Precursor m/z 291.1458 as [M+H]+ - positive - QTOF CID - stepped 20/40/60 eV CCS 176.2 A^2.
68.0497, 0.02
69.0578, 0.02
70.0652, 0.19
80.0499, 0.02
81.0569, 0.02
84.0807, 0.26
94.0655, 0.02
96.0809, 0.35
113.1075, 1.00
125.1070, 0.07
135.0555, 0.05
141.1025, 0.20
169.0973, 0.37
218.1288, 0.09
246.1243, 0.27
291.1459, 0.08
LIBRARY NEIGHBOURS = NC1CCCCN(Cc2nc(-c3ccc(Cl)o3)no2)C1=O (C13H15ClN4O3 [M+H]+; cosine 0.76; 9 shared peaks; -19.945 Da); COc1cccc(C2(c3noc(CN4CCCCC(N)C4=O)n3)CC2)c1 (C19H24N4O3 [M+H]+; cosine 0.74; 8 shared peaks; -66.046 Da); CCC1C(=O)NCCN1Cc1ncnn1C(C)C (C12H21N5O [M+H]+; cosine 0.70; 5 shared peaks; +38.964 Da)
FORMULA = C14H18N4O3
PRECURSOR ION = C14H19N4O3+
GROUPS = lactam, primary amine, furan
SMILES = Cc1ccc(-c2noc(CN3CCCCC(N)C3=O)n2)o1
